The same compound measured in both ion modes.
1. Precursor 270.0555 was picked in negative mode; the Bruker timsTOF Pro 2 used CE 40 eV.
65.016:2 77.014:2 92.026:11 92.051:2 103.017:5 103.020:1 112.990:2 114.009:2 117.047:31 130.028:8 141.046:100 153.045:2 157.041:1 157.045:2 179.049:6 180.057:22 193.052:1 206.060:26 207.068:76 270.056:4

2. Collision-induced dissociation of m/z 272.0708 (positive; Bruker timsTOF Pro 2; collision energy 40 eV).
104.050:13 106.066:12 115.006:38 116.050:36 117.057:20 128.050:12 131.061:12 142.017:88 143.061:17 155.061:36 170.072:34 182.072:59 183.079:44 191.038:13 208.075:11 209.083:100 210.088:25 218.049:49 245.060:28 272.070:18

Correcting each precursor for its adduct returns 271.0628 from 270.0555 as [M-H]-, 271.0635 from 272.0708 as [M+H]+.
Candidate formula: C13H10ClN5. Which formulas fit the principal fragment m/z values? from the [M-H]- precursor, 141.046 C9H5N2-; 92.026 C4H2N3-. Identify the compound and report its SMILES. c1cccc(-n2cc(Nc3ncncc3Cl)cn2)c1.
